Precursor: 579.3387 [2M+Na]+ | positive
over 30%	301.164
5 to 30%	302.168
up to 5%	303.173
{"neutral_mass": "278.1743", "formula": "C14H22N4O2", "fragments": "301.164 C14H22N4NaO2+", "instrument": "Bruker timsTOF Pro 2", "collision_energy": "20 eV", "ccs": "252.7"}
